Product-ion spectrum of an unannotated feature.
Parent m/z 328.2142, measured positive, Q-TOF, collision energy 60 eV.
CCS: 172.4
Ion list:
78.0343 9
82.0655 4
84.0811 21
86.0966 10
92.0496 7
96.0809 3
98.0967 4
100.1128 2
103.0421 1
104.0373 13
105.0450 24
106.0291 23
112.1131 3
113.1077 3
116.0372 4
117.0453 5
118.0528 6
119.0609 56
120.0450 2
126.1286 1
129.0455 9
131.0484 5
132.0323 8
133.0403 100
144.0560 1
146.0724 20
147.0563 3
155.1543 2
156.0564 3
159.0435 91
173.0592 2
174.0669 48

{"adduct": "[M+H]+", "formula": "C18H25N5O", "smiles": "CC1CN(C(=O)c2c[nH]cc2-c2cnn(C)c2)CCN(C2CC2)C1", "name": "1-cyclopropyl-6-methyl-4-[4-(1-methyl-1H-pyrazol-4-yl)-1H-pyrrole-3-carbonyl]-1,4-diazepane"}
